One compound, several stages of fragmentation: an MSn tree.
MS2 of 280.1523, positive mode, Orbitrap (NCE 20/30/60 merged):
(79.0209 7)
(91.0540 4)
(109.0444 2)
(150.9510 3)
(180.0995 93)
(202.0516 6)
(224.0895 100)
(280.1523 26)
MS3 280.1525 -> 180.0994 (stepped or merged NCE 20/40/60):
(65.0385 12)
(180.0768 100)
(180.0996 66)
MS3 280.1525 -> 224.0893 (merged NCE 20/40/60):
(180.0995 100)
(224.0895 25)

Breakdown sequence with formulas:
C13H23NNaO4+ -(C5H8O2)-> C8H15NNaO2+
C13H23NNaO4+ -(C4H8)-> C9H15NNaO4+
adduct: [M+Na]+
formula: C13H23NO4
smiles: CCOC(=O)C1CCCN(C(=O)OC(C)(C)C)C1
